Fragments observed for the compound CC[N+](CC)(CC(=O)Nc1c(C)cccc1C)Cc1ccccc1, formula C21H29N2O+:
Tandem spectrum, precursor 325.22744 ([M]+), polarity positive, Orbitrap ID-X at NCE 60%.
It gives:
peak,mz,norm. int.,assignment
1,56.04937,5,
2,58.06502,7,
3,65.03844,2,
4,84.08064,25,C5H10N+
5,86.09627,51,C5H12N+
6,91.05409,100,C7H7+
